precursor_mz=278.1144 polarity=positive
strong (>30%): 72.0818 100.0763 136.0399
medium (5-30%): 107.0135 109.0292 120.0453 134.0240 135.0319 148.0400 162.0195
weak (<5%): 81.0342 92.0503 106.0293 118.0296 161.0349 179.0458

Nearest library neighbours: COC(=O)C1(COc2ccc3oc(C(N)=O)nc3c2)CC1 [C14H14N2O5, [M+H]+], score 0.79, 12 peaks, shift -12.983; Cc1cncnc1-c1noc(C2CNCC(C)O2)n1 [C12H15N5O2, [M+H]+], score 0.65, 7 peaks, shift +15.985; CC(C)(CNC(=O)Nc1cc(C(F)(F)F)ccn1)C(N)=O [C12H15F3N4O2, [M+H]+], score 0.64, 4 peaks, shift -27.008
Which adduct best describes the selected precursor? [M+H]+
So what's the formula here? C13H15N3O4
Major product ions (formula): 162.0195 C8H4NO3+; 148.0400 C8H6NO2+; 136.0399 C7H6NO2+; 135.0319 C7H5NO2+; 134.0240 C7H4NO2+; 120.0453 C7H6NO+; 100.0763 C5H10NO+; 72.0818 C4H10N+
Propose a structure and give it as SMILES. C(=O)(COc1ccc2oc(C(N)=O)nc2c1)NCCC
Which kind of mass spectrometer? Bruker timsTOF Pro 2
Collision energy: 40 eV
Collision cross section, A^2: 169.9
